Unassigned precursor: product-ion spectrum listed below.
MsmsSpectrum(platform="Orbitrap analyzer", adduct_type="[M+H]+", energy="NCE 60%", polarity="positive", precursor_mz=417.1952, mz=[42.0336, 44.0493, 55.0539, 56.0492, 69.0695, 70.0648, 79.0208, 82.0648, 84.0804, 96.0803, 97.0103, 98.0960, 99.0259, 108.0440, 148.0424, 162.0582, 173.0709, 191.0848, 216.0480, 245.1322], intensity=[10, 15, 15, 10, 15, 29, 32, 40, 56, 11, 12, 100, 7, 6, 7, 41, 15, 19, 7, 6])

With [M+H]+ as the ion type, we get M = 417.1952 - 1.0073 = 416.1879.
Candidates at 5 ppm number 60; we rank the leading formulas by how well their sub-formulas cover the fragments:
C21H28N4O3S -0.7 ppm, 100%
C15H29N8O2PS +1.8 ppm, 100%
C14H25FN10O2S +3.0 ppm, 100%
C11H26F2N10O3S +0.3 ppm, 97%
C12H30FN8O3PS -1.0 ppm, 97%
Rather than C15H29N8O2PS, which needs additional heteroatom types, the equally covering C21H28N4O3S is selected (-0.7 ppm, RDBE 10).
So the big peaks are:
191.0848 C7H15N2O2S+, loss of C14H14N2O
162.0582 C6H12NO2S+, loss of C15H17N3O
98.0960 C6H12N+, loss of C15H17N3O3S
84.0804 C5H10N+, loss of C16H19N3O3S
82.0648 C5H8N+, loss of C16H21N3O3S
70.0648 C4H8N+, loss of C17H21N3O3S; pyrrolinium (proline/pyrrolidine immonium)
69.0695 C5H9+, loss of C16H20N4O3S
55.0539 C4H7+, loss of C17H22N4O3S
44.0493 C2H6N+, loss of C19H23N3O3S
Substructures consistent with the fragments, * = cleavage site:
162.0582 *S(=O)(=O)N1CCCCCC1
98.0960 *N1CCCCCC1
84.0804 *CC1CCN(*)C1
82.0648 *CC1CCN(*)C1
The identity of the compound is O=S(=O)(N1CCCCCC1)N1CCC(COc2ccc(-c3ccccc3)nn2)C1, formula C21H28N4O3S.
